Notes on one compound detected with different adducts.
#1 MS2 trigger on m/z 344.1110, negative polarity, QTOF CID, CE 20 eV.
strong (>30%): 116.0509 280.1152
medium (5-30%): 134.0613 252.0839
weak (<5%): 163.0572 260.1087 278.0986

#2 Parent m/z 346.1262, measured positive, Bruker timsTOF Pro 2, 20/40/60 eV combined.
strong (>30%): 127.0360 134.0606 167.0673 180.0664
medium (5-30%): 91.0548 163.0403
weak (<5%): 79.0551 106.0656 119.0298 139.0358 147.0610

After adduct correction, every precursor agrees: 345.1183 from 344.1110 as [M-H]-, 345.1189 from 346.1262 as [M+H]+.
formula: C19H17F2NO3
fragments: from the [M+H]+ precursor, 180.0664 C9H10NO3+, 167.0673 C10H9F2+, 163.0403 C9H7O3+, 127.0360 C7H5F2+, 91.0548 C7H7+
smiles: c1cc(F)c(C2(NC(=O)c3cccc(CC(=O)O)c3)CCC2)c(F)c1
name: 2-(3-{[1-(2,6-difluorophenyl)cyclobutyl]carbamoyl}phenyl)acetic acid
